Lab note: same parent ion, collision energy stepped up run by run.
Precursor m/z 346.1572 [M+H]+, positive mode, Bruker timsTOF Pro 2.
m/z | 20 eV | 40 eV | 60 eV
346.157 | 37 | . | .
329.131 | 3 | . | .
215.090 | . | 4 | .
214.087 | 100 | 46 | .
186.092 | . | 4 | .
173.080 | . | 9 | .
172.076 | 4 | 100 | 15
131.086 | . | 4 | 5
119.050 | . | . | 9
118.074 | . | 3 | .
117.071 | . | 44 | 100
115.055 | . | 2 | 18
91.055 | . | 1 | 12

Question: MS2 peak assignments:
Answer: 172.076 C8H11FNO2+; 115.055 C6H8FO+
Question: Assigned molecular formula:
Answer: C18H20FN3O3
Question: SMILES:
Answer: Cc1ccc(-c2cnc(CCC(=O)N3CC(F)CC3C(N)=O)o2)cc1
Question: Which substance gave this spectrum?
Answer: (2S,4R)-4-fluoro-1-{3-[5-(4-methylphenyl)-1,3-oxazol-2-yl]propanoyl}pyrrolidine-2-carboxamide
